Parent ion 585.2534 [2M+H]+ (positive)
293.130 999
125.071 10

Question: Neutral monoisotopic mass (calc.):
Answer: 292.1223
Question: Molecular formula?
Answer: C15H17FN2O3
Question: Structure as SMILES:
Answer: Fc1ccccc1C1(NC(=O)C2CCNC(=O)C2)COC1
Question: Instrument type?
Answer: Bruker timsTOF Pro 2
Question: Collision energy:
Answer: 20 eV
Question: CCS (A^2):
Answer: 228.3
